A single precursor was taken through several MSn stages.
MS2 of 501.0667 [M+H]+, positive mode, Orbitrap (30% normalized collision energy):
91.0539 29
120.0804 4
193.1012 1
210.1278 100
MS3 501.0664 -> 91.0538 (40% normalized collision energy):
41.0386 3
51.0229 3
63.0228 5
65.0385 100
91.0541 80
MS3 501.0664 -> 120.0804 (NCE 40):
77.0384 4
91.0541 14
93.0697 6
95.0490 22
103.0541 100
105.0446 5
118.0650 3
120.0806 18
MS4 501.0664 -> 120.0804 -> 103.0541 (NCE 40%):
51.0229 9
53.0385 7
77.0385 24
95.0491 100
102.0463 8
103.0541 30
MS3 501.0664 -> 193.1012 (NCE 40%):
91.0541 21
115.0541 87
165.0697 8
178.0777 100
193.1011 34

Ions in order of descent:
C23H22IN2O3+ -(C16H15IN2O3)-> C7H7+
C23H22IN2O3+ -(C15H12INO3)-> C8H10N+ -(H3N)-> C8H7+
C23H22IN2O3+ -(C8H9IN2O3)-> C15H13+
Question: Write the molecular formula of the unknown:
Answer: C23H21IN2O3
Question: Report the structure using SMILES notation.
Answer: O=C(O)c1cc(I)ccc1NC(=O)C(Cc1ccccc1)NCc1ccccc1
